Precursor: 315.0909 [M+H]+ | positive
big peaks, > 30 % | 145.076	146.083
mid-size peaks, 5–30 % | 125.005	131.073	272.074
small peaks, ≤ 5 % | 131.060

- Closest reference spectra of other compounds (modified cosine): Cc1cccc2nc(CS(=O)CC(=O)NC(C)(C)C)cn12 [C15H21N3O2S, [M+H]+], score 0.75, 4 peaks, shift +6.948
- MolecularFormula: C15H14N4O2S
- MS2 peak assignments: 125.005 C6H5OS+
- What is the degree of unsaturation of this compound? 11
- Report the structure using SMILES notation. C(c1nnnn1-c1ccc(C)cc1)S(=O)(=O)c1ccccc1
- Chemical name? 1-(4-methylphenyl)-5-[(phenylsulfonyl)methyl]-1H-tetrazole
- MS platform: Orbitrap ID-X
- Energy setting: 30% (normalized)
